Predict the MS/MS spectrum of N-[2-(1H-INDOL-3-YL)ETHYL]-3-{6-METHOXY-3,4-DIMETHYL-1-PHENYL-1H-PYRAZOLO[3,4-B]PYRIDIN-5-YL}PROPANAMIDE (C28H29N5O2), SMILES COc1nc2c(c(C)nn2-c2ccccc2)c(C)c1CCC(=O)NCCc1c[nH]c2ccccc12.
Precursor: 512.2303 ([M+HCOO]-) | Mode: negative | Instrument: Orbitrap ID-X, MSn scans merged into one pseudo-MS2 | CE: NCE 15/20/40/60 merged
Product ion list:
| m/z | rel. int. | ion |
|---|---|---|
| 466.225 | 19 | C28H28N5O2- |
| 434.198 | 18 | C27H24N5O- |
| 291.125 | 100 | C17H15N4O- |
| 289.109 | 14 | C17H13N4O- |
| 273.114 | 3 | C17H13N4- |
| 263.130 | 3 | C16H15N4- |
| 184.052 | 3 |  |
| 44.998 | 4 |  |
